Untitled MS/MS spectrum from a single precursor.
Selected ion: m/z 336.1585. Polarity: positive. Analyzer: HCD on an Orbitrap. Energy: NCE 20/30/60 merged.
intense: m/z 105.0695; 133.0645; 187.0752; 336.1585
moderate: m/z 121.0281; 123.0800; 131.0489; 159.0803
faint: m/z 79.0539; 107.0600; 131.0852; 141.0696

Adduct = [M+H]+
Neutral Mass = 335.1521
Formula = C21H21NO3
Smiles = c1(C(=O)N2CCC3(CC(=O)c4ccccc4O3)C2)cc(C)ccc1C
